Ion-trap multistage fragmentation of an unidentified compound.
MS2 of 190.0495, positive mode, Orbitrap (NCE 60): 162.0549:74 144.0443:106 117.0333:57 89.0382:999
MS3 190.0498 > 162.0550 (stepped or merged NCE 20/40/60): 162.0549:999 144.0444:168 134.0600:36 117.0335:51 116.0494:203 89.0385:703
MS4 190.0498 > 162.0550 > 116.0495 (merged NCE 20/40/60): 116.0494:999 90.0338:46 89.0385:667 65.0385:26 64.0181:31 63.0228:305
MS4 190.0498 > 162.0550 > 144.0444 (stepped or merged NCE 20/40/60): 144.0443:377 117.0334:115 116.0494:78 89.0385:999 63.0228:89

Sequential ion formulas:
C10H8NO3+ -(CO)-> C9H8NO2+ -(CH2O2)-> C8H6N+
C10H8NO3+ -(CO)-> C9H8NO2+ -(H2O)-> C9H6NO+
Question: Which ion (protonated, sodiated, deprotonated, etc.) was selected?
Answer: [M+H]+
Question: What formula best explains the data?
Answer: C10H7NO3
Question: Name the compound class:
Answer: Isoquinolines and derivatives
Question: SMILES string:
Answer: O=C(O)c1cc2ccccc2c(=O)[nH]1
